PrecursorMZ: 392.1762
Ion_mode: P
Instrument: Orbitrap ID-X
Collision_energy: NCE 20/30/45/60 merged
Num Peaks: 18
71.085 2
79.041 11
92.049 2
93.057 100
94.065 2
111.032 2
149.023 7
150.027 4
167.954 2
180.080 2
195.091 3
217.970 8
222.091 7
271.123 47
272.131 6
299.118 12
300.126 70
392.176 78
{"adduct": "[M+H]+", "formula": "C26H21N3O", "smiles": "O=C1N(c2ccccc2)c2ccccc2C1(Cc1ccncc1)Cc1ccncc1", "name": "Linopirdine"}
